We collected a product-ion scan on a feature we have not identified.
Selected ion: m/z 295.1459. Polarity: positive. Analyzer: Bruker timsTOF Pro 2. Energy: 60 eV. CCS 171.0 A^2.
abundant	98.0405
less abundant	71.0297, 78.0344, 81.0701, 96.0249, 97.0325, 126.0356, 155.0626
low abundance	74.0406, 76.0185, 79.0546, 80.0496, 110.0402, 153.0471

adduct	[M+H]+
formula	C15H19FN2O3
smiles	COC(=O)C1(N(C)C(=O)c2cncc(F)c2)CCCCC1
name	methyl 1-(N-methyl-5-fluoropyridine-3-amido)cyclohexane-1-carboxylate
